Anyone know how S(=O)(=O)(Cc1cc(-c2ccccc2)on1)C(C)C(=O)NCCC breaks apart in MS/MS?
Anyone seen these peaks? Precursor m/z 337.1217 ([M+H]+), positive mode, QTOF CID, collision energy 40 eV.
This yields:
strong (>30%): 103.0553 105.0346 130.0661 158.0610 159.0690
medium (5-30%): 77.0398 86.0611 86.0979 87.0690 100.0768 114.0923 115.0552 115.0998 131.0501 186.0923 278.0494
Collision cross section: 180.1
